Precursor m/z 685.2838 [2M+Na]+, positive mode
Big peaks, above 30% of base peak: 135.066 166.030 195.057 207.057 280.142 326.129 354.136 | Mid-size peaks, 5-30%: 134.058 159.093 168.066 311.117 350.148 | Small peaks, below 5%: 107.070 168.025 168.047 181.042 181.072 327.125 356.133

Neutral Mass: 331.1467
Formula: C16H21N5OS
Fragments: 354.136 C16H21N5NaOS+, 166.030 C6H9NNaOS+, 134.058 C6H9NNaO+
Smiles: Cc1cccc(C)c1-n1nnnc1CSC1CCCCNC1=O
Name: 3-({[1-(2,6-dimethylphenyl)-1H-1,2,3,4-tetrazol-5-yl]methyl}sulfanyl)azepan-2-one
Instrument: Bruker timsTOF Pro 2
Collision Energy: 60 eV
Ccs: 258.2
